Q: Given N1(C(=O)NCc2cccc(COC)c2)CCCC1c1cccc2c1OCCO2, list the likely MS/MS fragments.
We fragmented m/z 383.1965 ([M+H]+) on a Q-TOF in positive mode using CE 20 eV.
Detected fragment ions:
above 30% of base peak: 351.1706 383.1976 | 5-30%: 206.1187 334.1445 187.0769 189.0924 70.0660 291.1387 308.1654 | below 5%: 146.0610 247.1450
CCS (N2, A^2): 188.8
